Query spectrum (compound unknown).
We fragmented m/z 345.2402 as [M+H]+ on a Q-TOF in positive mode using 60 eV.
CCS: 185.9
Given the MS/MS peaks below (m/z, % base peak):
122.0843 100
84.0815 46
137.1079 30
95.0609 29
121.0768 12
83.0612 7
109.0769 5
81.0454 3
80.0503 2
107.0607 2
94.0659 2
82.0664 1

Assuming [M+H]+, what neutral mass results? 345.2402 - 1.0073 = 344.2329 Da.
Mass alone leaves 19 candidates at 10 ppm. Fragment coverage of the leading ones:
C18H28N6O +1.3 ppm, 100%
C15H29FN6O2 -2.0 ppm, 100%
C16H33N4O2P -3.5 ppm, 100%
C15H32N6OS -8.4 ppm, 100%
C18H33FN2OS +9.2 ppm, 100%
Result: C18H28N6O (+1.3 ppm, RDBE 8). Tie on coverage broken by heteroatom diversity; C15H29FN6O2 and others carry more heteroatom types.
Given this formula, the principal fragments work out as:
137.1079 C8H13N2+, loss of C10H16N4O
122.0843 C7H10N2+, loss of C11H19N4O
121.0768 C7H9N2+, loss of C11H20N4O
95.0609 C5H7N2+, loss of C13H22N4O
84.0815 C5H10N+, loss of C13H19N5O; tetrahydropyridinium (piperidine type)
For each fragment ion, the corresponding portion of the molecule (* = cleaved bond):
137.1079 *Cc1c[nH]nc1C(C)(C)C
122.0843 *c1c[nH]nc1C(C)(C)C
121.0768 *c1c[nH]nc1C(C)(C)C
84.0815 *C1CCCN(*)C1
The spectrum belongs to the C18H28N6O compound CNC(=O)c1ccn(C2CCCN(Cc3c[nH]nc3C(C)(C)C)C2)n1.
